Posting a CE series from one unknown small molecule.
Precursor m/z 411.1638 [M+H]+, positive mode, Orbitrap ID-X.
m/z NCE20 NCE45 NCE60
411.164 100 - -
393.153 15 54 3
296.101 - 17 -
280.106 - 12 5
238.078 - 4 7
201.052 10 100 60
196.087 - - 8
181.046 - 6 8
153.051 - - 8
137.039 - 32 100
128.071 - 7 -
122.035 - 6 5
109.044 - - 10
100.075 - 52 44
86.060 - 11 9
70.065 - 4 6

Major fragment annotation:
393.153 C19H20F3N4O2+, 296.101 C14H13F3N3O+, 280.106 C14H13F3N3+, 201.052 C10H8F3O+, 100.075 C5H10NO+, 86.060 C4H8NO+
Identify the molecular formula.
C19H21F3N4O3
Predicted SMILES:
n1(CC(=O)N2CCOCC2)ccc(NC(=O)c2ccccc2CCC(F)(F)F)n1
